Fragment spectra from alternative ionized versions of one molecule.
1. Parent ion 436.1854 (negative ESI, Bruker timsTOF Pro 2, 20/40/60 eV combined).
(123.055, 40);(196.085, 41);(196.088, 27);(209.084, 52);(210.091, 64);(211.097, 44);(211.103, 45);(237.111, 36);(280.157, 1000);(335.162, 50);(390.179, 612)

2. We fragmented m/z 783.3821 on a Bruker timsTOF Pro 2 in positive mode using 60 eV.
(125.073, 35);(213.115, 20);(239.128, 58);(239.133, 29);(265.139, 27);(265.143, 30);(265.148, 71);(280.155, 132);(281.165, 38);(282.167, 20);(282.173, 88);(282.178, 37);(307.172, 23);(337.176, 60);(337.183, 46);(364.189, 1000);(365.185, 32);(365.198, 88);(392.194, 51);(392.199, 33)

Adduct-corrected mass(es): 391.1872 from 436.1854 as [M+HCOO]-, 391.1874 from 783.3821 as [2M+H]+.
{"formula": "C19H21N9O", "fragments": "from the [2M+H]+ precursor, 392.194 C19H22N9O+, 280.155 C16H18N5+, 265.143 C16H17N4+, 239.128 C14H15N4+, 125.073 C6H9N2O+", "smiles": "O=C(Cn1cnnn1)N1CCN(c2nc(-c3cccnc3)nc3c2CCC3)CC1"}
